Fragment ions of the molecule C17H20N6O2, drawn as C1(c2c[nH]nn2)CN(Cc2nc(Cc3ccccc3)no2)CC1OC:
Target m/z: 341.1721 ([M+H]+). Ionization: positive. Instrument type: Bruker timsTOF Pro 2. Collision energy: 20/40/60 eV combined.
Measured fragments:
77.0390   3 / 80.0498   5 / 92.0503   8 / 94.0660   13 / 105.0707   6 / 107.0501   4 / 112.0768   4 / 121.0654   4 / 121.0771   21 / 122.0825   15 / 124.0767   11 / 149.0605   4 / 150.0682   8 / 165.0921   61 / 181.1093   100 / 341.1735   5
